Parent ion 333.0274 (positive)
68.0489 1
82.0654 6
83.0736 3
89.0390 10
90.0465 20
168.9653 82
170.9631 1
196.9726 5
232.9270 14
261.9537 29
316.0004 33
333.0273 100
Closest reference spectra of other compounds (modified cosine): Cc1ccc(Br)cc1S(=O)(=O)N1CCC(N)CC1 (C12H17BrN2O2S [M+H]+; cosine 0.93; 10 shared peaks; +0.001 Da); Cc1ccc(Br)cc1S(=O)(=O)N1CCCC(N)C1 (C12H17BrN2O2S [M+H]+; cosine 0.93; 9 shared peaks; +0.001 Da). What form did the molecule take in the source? [M+H]+. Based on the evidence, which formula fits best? C12H17BrN2O2S. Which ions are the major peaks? 316.0004 C12H15BrNO2S+; 261.9537 C8H9BrNO2S+; 232.9270 C7H6BrO2S+; 168.9653 C7H6Br+; 90.0465 C7H6+; 89.0390 C7H5+; 82.0654 C5H8N+. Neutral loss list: H3N (ammonia) to 316.0004. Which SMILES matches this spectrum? Cc1ccc(Br)cc1S(=O)(=O)N1CCC(CN)C1. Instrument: Bruker timsTOF Pro 2. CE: stepped 20/40/60 eV. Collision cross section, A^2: 169.8.
